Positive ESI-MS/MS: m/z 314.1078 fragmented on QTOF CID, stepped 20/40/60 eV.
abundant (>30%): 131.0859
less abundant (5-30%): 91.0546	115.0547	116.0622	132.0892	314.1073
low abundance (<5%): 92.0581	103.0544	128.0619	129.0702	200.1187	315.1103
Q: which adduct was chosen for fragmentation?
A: [M+H]+
Q: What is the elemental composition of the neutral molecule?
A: C15H15N5OS
Q: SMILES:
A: c1ncn(Cc2nnc(SCc3ccc4c(c3)CCC4)o2)n1
